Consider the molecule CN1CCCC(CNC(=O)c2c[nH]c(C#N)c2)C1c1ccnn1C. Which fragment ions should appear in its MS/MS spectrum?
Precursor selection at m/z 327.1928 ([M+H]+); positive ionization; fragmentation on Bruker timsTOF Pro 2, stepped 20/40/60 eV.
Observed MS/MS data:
83.0613 (rel. 87), 91.0301 (rel. 87), 94.0658 (rel. 58), 95.0611 (rel. 260), 96.0813 (rel. 70), 97.0890 (rel. 73), 108.0812 (rel. 54), 110.0972 (rel. 999), 119.0248 (rel. 817), 133.0767 (rel. 83), 135.0928 (rel. 167), 149.1078 (rel. 266), 161.1084 (rel. 300), 178.1347 (rel. 862), 180.1501 (rel. 174), 192.1505 (rel. 484), 231.1245 (rel. 50), 245.1406 (rel. 116), 296.1513 (rel. 995), 327.1935 (rel. 780)
